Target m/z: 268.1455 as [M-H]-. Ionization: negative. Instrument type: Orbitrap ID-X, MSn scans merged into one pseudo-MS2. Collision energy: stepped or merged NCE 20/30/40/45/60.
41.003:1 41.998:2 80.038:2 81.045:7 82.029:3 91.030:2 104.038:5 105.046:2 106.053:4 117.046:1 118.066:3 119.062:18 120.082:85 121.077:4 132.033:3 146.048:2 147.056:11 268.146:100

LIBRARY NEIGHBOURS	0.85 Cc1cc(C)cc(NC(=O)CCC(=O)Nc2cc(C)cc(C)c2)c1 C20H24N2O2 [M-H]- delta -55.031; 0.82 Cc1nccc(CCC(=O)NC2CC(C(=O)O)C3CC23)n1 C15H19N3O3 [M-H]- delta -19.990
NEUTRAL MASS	269.1528
FORMULA	C16H19N3O
PRECURSOR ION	C16H18N3O-
FRAGMENTS	147.056 C8H7N2O-, 121.077 C7H9N2-, 120.082 C8H10N-, 119.062 C7H7N2-, 118.066 C8H8N-, 106.053 C6H6N2-, 104.038 C6H4N2-, 81.045 C4H5N2-
GROUPS	amide; benzene ring; imidazole
SMILES	Cc1ccc(NC(=O)C2CC2c2cncn2C)cc1C
